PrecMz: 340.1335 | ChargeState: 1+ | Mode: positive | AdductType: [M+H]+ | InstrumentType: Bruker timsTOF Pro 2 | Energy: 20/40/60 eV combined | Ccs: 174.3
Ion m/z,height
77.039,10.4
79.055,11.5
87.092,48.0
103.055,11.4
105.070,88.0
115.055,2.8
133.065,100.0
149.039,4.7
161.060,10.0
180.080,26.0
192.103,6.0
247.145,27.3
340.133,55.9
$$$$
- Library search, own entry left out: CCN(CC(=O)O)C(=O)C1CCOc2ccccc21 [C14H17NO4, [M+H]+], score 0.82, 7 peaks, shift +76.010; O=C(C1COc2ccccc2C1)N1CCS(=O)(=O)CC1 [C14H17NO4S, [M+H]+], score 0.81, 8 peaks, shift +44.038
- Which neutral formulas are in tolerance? C15H21N3O4S (+2.8 ppm), C14H24Cl2FN3O (-5.4 ppm), C12H23ClFN5OS (-9.9 ppm); 61 CHNOPSFCl formulas within 10 ppm
- Anyone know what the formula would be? C15H21N3O4S
- Propose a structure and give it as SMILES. CNS(=O)(=O)N1CCN(C(=O)C2COc3ccccc3C2)CC1
